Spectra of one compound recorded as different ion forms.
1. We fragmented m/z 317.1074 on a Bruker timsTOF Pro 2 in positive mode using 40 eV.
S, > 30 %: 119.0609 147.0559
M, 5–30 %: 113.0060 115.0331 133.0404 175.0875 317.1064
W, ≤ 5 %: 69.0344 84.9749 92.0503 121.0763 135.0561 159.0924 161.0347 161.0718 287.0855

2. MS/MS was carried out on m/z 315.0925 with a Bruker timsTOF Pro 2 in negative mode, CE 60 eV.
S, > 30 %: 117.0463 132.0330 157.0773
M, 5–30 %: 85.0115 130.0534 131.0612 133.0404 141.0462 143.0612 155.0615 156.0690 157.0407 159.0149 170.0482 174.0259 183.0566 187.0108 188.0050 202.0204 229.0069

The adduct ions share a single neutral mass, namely 316.1001 from 317.1074 as [M+H]+, 316.0998 from 315.0925 as [M-H]-.
- Chemical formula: C15H16N4O2S
- Which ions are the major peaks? from the [M-H]- precursor, 157.0773 C10H9N2-; 141.0462 C9H5N2-; 132.0330 C7H4N2O-; 130.0534 C8H6N2-; 117.0463 C7H5N2-
- What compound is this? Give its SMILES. CCc1nnsc1C(=O)N1CC(C)C(=O)Nc2ccccc21
